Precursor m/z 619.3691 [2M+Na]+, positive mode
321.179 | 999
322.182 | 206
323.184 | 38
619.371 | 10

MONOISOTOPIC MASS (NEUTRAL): 298.1893. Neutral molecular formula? C15H26N2O4. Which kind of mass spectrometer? Bruker timsTOF Pro 2. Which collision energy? 20/40/60 eV combined. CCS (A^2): 238.7.
